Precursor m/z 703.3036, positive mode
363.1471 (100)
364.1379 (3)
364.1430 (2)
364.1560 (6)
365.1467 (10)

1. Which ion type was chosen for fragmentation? [2M+Na]+
2. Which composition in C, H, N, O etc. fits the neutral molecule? C15H24N4O3S
3. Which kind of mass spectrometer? Bruker timsTOF Pro 2
4. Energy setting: 20/40/60 eV combined
5. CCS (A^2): 255.7
